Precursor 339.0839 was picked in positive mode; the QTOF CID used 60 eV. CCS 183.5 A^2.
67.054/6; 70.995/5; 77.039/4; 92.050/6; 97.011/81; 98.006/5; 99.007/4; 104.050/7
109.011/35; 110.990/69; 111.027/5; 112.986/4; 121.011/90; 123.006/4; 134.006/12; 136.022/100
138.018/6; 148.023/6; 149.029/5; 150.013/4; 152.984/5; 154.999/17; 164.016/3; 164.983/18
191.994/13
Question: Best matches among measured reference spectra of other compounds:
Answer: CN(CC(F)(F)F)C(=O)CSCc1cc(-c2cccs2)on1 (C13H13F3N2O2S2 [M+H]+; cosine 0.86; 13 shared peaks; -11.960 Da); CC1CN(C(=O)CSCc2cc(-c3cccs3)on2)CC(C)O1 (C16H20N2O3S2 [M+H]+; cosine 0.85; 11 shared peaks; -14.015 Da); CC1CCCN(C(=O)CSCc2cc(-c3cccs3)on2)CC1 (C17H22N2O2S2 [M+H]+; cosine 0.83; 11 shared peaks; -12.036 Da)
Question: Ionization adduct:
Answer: [M+H]+
Question: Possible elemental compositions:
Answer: C10H13F3N6O2S (-1.9 ppm), C15H18N2O3S2 (+2.2 ppm), C8H7F5N10 (-2.7 ppm), C10H11ClN10O2 (+3.3 ppm), C12H22ClF3OS2 (+4.0 ppm); 109 CHNOPSFCl formulas within 10 ppm
Question: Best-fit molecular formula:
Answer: C15H18N2O3S2
Question: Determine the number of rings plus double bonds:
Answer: 8
Question: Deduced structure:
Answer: C(SCC(=O)NC1CCOCC1)c1cc(-c2cccs2)on1
